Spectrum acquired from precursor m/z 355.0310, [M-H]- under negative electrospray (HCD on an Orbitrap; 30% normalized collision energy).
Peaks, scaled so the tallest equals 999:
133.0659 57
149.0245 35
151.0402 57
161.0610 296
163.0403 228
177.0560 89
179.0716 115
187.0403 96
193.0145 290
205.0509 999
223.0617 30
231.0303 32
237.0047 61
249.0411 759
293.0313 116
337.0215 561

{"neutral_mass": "356.0380", "candidate_formulas": "C14H12O11 (+0.9 ppm), C18H13ClN2O2S (-1.0 ppm), C15H11ClF2N2O4 (+2.1 ppm), C7H16Cl2F2N6O2S (-5.0 ppm); 76 CHNOPSFCl formulas within 5 ppm", "formula": "C14H12O11", "neutral_losses": "H2O (water) to 337.0215", "class": "Benzene and substituted derivatives", "smiles": "O=C(O)CC(C(=O)O)C1c2c(cc(O)c(O)c2O)C(=O)OC1C(=O)O", "name": "(2R)-2-[(3S)-3-carboxy-5,6,7-trihydroxy-1-oxo-3,4-dihydro-1H-2-benzopyran-4-yl]butanedioic acid", "main_genus": "Phyllanthus"}
